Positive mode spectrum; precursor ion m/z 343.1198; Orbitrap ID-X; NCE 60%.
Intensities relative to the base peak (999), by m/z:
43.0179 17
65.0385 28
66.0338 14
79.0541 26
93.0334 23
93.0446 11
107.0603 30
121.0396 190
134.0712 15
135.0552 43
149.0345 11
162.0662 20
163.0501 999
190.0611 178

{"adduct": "[M+H]+", "formula": "C17H15FN4O3", "smiles": "Cc1ccc(F)c(NC(=O)Cn2cc(-c3nnc(C)o3)ccc2=O)c1", "name": "N-(2-FLUORO-5-METHYLPHENYL)-2-[5-(5-METHYL-1,3,4-OXADIAZOL-2-YL)-2-OXO-1,2-DIHYDROPYRIDIN-1-YL]ACETAMIDE"}
